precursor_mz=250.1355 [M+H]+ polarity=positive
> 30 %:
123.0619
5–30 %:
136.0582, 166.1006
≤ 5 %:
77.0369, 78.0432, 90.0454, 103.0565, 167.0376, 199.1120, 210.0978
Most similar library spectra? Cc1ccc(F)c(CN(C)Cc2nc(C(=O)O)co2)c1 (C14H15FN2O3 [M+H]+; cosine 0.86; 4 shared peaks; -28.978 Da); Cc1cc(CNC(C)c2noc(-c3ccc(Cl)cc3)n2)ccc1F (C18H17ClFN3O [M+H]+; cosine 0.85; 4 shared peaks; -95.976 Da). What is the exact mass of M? 249.1277. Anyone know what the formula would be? C13H16FN3O. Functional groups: tertiary amine; benzene ring; aryl fluoride. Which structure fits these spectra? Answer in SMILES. Cc1nnc(CN(C)Cc2cc(F)ccc2C)o1. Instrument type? Bruker timsTOF Pro 2. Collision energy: stepped 20/40/60 eV. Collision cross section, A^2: 155.8.
